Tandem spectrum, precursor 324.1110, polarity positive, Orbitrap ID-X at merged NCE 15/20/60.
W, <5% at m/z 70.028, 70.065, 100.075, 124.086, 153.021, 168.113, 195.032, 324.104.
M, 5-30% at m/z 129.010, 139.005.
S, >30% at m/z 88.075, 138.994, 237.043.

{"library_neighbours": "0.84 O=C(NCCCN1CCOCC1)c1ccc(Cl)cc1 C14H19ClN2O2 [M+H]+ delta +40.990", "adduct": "[M+H]+", "formula": "C15H18ClN3O3", "rdbe": "8", "groups": "amide; benzene ring; morpholine; aryl chloride", "smiles": "CC(CC(=O)N1CCOCC1)=NNC(=O)c1ccc(Cl)cc1"}
